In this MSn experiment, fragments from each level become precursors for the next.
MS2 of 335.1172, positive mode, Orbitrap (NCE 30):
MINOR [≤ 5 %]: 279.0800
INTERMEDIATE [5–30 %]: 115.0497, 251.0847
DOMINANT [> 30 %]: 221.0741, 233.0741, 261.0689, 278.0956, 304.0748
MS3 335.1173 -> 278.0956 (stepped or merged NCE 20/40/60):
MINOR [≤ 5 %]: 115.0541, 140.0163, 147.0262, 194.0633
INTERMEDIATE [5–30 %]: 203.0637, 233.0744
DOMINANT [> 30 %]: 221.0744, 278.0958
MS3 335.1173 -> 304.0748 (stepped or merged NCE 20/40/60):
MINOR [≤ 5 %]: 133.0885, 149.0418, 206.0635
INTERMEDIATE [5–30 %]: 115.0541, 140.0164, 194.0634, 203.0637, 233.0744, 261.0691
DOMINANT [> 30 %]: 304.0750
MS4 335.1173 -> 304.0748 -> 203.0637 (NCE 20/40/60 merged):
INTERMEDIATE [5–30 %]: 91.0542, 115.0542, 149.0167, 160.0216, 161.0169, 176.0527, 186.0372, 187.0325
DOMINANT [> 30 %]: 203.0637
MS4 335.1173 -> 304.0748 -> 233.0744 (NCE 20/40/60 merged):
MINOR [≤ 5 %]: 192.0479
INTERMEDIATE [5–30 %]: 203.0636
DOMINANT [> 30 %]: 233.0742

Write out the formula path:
C15H19N4O3S+ -(C2H3NO)-> C13H16N3O2S+
C15H19N4O3S+ -(CH5N)-> C14H14N3O3S+ -(C3H3NO3)-> C11H11N2S+
C15H19N4O3S+ -(CH5N)-> C14H14N3O3S+ -(C2HNO2)-> C12H13N2OS+
1. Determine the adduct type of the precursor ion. [M+H]+
2. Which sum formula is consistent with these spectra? C15H18N4O3S
3. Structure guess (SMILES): C1CCCCc2sc3ncn(CC(=O)NC(=O)NC)c(=O)c3c21
